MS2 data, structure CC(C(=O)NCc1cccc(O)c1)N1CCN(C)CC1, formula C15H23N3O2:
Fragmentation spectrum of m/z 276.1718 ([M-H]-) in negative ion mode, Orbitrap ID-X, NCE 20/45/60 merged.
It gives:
41.9981,14.4
70.0293,9.6
106.0419,4.5
120.0449,7.9
122.0608,3.4
170.1293,12.8
176.0712,6.9
276.1717,100.0
